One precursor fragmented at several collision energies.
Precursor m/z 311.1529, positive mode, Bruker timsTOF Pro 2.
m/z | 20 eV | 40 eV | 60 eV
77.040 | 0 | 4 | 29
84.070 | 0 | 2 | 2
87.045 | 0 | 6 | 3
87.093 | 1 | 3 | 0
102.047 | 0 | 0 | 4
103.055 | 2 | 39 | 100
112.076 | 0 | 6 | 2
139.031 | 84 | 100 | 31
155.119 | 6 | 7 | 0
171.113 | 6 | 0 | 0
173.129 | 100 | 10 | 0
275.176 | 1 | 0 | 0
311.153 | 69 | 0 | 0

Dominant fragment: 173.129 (C8H17N2O2+) at low energy, 103.055 (C8H7+) at high energy.
Q: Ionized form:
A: [M+H]+
Q: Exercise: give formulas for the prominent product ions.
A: 173.129 C8H17N2O2+, 139.031 C8H8Cl+, 103.055 C8H7+, 77.040 C6H5+
Q: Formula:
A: C16H23ClN2O2
Q: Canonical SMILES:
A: c1cc(Cl)ccc1C(C)N1CCN(CCCC(=O)O)CC1
